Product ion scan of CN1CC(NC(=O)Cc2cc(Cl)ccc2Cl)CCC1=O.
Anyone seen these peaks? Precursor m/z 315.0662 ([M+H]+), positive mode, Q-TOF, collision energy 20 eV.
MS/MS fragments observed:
{"m_z": [98.0608, 99.0454, 112.0764, 129.1033, 130.0876, 158.9766, 284.0246, 297.0563, 315.0668],
 "relInt": [13, 3, 36, 49, 16, 4, 36, 11, 100],
 "label": ["C5H8NO+", "", "C6H10NO+", "C6H13N2O+", "", "C7H5Cl2+", "C13H12Cl2NO2+", "C14H15Cl2N2O+", "C14H17Cl2N2O2+"]}
